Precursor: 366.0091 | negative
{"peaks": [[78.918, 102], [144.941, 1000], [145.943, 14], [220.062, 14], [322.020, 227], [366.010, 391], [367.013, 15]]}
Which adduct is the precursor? [M-H]-. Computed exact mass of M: 367.0168. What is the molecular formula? C14H14BrN3O4. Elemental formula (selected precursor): C14H13BrN3O4-. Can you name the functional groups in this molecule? carboxylic acid; amide; pyrrolidine; furan; pyrazole; aryl bromide. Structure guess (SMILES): O=C(O)C1CCCN1C(=O)c1ccc(Cn2cc(Br)cn2)o1. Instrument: Bruker timsTOF Pro 2. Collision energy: stepped 20/40/60 eV. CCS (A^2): 183.6.
